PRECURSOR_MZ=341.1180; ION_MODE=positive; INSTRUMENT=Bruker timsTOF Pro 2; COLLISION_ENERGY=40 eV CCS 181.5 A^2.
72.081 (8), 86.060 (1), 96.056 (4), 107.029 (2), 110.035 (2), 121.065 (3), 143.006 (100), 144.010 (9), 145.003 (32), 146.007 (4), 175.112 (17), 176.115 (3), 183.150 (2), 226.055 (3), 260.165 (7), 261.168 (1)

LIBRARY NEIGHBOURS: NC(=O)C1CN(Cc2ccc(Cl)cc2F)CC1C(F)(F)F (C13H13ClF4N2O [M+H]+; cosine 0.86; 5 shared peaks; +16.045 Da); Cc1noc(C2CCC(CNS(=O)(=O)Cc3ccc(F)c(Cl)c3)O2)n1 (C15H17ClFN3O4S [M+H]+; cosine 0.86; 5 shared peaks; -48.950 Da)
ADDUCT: [M+H]+
NEUTRAL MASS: 340.1102
CANDIDATE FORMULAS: C17H22Cl2N2O (-0.6 ppm), C10H21ClF4N4S (-1.3 ppm), C15H18ClFN4O2 (+1.4 ppm), C14H23Cl2FN2O2 (-3.9 ppm); 82 CHNOPSFCl formulas within 10 ppm
FORMULA: C15H18ClFN4O2
PRECURSOR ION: C15H19ClFN4O2+
NAME: 1-{1-[(4-chloro-3-fluorophenyl)methyl]-1H-pyrazol-5-yl}-3-(2-hydroxy-2-methylpropyl)urea
SMILES: c1cc(NC(=O)NCC(C)(C)O)n(Cc2ccc(Cl)c(F)c2)n1
